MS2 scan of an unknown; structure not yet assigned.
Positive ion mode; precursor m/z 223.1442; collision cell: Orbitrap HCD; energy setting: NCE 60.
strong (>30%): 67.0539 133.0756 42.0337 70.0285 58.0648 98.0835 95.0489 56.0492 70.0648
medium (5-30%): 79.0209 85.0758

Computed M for [M+H-H2O]+: 223.1442 + 17.0033 = 240.1475
Q: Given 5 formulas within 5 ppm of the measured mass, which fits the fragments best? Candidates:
C12H20N2O3 +0.4 ppm, 95%
C7H21ClN6O +4.0 ppm, 43%
C9H21FN2O4 -4.4 ppm, 43%
C6H21N6O2P +4.7 ppm, 73%
Since C12H20N2O3 explains more fragment intensity than any rival, it was chosen (+0.4 ppm, RDBE 4).
Here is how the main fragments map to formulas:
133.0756 C8H9N2+, loss of C4H10O2
70.0285 C3H4NO+, loss of C9H15NO
67.0539 C5H7+, loss of C7H12N2O2
58.0648 C3H8N+, loss of C9H11NO2
42.0337 C2H4N+, loss of C10H15NO2
Here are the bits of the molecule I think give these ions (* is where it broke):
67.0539 *C1C(*)C1(C)C
The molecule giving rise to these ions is CN1CCN(C(=O)C2C(C(=O)O)C2(C)C)CC1 (C12H20N2O3).
